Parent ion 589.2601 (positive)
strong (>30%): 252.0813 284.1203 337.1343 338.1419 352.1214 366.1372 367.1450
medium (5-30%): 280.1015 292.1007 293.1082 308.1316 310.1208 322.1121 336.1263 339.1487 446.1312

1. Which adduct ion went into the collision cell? [M+H]+
2. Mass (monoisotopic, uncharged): 588.2530
3. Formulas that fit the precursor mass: C24H42ClN8O3PS (+0.3 ppm), C28H37FN6O5S (-0.3 ppm), C19H43ClF2N6O8S (+1.5 ppm), C21H43ClFN8O4PS (-1.7 ppm), C19H44Cl2F2N8O4S (-3.9 ppm); 280 CHNOPSFCl formulas within 5 ppm
4. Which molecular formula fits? C28H37FN6O5S
5. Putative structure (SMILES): COc1ncc(-c2nc(N3CCOCC3)nc3c(CN4CCC(C(C)(C)O)CC4)cc(F)cc23)cc1NS(C)(=O)=O
6. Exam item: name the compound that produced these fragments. linperlisib
7. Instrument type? Orbitrap ID-X
8. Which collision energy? NCE 60
